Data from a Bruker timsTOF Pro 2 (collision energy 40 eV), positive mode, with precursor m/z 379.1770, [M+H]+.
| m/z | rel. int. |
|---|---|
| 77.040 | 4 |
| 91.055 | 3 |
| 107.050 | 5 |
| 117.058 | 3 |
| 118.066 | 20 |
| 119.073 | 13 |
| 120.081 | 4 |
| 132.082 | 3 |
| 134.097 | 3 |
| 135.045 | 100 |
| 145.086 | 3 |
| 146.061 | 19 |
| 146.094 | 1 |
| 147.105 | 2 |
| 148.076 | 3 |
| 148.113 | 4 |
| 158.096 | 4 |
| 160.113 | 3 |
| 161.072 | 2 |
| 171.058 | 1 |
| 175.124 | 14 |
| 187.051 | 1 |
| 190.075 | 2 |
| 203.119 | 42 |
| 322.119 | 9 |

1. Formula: C21H22N4O3
2. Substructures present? amide; methoxy; aniline nitrogen; benzene ring
3. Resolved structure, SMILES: COc1ccc(-c2nc(CNc3cc(C(=O)NC4CC4)ccc3C)no2)cc1
